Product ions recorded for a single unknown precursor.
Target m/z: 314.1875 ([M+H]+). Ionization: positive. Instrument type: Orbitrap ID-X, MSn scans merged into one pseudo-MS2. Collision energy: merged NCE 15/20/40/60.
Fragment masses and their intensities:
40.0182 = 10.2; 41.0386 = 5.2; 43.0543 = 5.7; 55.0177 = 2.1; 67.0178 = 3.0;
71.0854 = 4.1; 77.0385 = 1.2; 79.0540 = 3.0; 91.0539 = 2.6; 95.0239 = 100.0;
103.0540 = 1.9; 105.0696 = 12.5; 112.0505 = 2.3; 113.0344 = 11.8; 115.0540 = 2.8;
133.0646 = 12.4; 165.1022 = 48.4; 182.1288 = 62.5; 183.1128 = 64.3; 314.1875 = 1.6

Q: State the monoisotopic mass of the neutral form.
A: 313.1790
Q: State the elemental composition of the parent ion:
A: C18H24N3O2+
Q: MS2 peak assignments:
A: 182.1288 C9H16N3O+; 165.1022 C9H13N2O+; 133.0646 C9H9O+; 105.0696 C8H9+; 95.0239 C4H3N2O+
Q: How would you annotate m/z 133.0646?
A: C9H9O+
Q: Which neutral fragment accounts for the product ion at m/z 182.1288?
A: C9H8O
Q: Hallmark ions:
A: 91.0539 = benzyl/tropylium
Q: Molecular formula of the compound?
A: C18H23N3O2
Q: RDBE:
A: 9
Q: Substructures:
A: amide, alcohol, benzene ring, pyrazole
Q: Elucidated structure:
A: CCC(CC)n1ccc(C(=O)NC2c3ccccc3CC2O)n1
